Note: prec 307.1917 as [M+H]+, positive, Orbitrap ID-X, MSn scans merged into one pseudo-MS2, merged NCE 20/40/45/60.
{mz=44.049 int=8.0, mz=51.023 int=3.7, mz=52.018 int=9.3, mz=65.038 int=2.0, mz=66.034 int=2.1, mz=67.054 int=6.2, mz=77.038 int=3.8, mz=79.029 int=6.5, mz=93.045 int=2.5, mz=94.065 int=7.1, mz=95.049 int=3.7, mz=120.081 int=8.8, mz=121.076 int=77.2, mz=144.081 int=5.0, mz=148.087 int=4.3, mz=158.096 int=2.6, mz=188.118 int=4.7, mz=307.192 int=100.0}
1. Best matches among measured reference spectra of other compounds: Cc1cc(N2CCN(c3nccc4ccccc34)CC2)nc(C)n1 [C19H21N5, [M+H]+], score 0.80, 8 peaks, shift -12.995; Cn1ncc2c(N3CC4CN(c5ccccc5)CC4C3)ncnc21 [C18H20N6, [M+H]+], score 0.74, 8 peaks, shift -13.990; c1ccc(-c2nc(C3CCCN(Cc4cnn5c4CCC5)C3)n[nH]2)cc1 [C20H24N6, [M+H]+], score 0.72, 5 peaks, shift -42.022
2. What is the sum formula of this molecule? C19H22N4
3. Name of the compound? 4-cyclopropyl-6-{5-phenyl-octahydropyrrolo[3,4-c]pyrrol-2-yl}pyrimidine
4. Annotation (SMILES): c1ccc(N2CC3CN(c4cc(C5CC5)ncn4)CC3C2)cc1
